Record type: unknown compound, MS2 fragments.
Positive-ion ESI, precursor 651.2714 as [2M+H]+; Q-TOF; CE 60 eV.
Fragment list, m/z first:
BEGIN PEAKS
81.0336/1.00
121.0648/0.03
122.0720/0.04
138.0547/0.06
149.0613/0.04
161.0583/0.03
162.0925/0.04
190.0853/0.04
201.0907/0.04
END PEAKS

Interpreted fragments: 138.0547 C7H8NO2+; 122.0720 C8H10O+; 81.0336 C5H5O+
Write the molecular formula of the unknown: C19H19NO4
Equivalents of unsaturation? 11
Detected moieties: amide; benzene ring; furan
Structure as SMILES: c1cc(C)ccc1OCC(=O)N(Cc1ccco1)Cc1ccco1
